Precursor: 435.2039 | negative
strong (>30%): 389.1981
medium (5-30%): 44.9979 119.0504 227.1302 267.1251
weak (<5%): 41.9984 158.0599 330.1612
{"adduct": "[M+HCOO]-", "formula": "C23H26N4O2", "neutral_losses": "CH2O2 (formic acid from the adduct) to 389.1981", "diagnostic_ions": "41.9984 = cyanate", "groups": "amide; methoxy; benzene ring; piperidine; pyrimidine", "smiles": "COc1ccc(CCC(=O)Nc2ccc3ncnc(N4CCCCC4)c3c2)cc1", "name": "3-(4-METHOXYPHENYL)-N-[4-(PIPERIDIN-1-YL)QUINAZOLIN-6-YL]PROPANAMIDE", "instrument": "Orbitrap ID-X", "collision_energy": "merged NCE 15/20/60"}
